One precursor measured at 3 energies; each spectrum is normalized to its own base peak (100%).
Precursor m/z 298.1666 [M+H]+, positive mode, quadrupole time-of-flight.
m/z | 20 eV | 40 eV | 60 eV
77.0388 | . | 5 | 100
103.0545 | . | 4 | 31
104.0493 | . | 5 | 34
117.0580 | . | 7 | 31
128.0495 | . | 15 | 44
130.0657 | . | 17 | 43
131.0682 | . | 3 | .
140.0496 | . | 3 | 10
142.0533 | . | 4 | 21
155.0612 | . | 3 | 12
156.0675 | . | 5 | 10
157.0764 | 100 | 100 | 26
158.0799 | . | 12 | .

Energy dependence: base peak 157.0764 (C10H9N2+) at low CE -> 77.0388 (C6H5+) at high CE.
{"fragments": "157.0764 C10H9N2+, 156.0675 C10H8N2+, 155.0612 C10H7N2+, 142.0533 C9H6N2+, 140.0496 C10H6N+, 128.0495 C9H6N+, 77.0388 C6H5+", "formula": "C16H19N5O", "smiles": "CC(C)Cc1nnc(NCc2cnn(-c3ccccc3)c2)o1"}
